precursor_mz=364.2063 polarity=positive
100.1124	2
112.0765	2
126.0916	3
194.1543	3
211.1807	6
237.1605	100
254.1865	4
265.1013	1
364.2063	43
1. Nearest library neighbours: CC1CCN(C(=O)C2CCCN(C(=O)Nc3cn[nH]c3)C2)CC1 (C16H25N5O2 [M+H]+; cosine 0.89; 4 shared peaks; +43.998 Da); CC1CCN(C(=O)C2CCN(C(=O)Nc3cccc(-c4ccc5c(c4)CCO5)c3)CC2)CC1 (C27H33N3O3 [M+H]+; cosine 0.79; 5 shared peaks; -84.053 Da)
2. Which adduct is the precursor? [M+H]+
3. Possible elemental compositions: C19H29N3O2S (+2.7 ppm), C14H27F2N7S (-7.3 ppm), C11H28ClF2N7O2 (+8.0 ppm); 40 CHNOPSFCl formulas within 10 ppm
4. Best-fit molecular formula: C19H29N3O2S
5. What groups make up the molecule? amide; urea; piperidine; thiophene
6. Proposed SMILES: CC1CCCN(C(=O)C2CCN(C(=O)NCCc3cccs3)CC2)C1
7. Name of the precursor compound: 4-(3-methylpiperidine-1-carbonyl)-N-[2-(thiophen-2-yl)ethyl]piperidine-1-carboxamide
8. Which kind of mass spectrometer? Bruker timsTOF Pro 2
9. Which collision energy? 20 eV
10. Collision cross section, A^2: 185.6
